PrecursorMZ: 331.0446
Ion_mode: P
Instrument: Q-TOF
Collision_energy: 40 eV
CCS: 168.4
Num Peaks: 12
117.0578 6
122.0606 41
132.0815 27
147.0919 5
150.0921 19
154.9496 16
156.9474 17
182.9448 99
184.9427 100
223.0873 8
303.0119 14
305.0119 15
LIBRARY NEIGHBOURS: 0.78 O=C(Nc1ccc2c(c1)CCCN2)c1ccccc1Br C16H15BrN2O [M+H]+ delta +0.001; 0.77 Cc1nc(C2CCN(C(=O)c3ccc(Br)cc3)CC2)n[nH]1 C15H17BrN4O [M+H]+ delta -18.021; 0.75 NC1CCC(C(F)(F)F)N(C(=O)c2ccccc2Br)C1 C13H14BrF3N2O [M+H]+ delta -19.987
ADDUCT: [M+H]+
NEUTRAL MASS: 330.0368
FORMULA: C16H15BrN2O
FRAGMENTS: 303.0119 C14H12BrN2O+; 182.9448 C7H4BrO+; 154.9496 C6H4Br+; 132.0815 C9H10N+; 122.0606 C7H8NO+
NEUTRAL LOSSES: C2H4 (ethylene) to 303.0119
GROUPS: amide; aniline nitrogen; benzene ring; aryl bromide
SMILES: c1cc2c(cc1NC(=O)c1ccccc1Br)NCCC2
